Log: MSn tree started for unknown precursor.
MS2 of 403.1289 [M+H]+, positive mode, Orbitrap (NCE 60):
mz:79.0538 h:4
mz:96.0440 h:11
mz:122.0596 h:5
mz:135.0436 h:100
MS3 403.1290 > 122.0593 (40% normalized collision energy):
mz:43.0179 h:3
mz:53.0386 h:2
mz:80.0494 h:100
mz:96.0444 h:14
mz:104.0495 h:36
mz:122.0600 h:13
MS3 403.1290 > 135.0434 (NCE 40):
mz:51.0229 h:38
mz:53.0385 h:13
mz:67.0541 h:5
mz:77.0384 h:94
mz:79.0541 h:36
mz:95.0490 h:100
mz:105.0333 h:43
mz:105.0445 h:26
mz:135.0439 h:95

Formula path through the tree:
C23H19N2O5+ -(C16H11NO4)-> C7H8NO+
C23H19N2O5+ -(C15H12N2O3)-> C8H7O2+
{"formula": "C23H18N2O5", "name": "1-(1,3-benzodioxol-5-ylmethyl)-3-hydroxy-3-[2-oxo-2-(2-pyridinyl)ethyl]-1,3-dihydro-2H-indol-2-one", "smiles": "O=C(CC1(O)C(=O)N(Cc2ccc3c(c2)OCO3)c2ccccc21)c1ccccn1"}
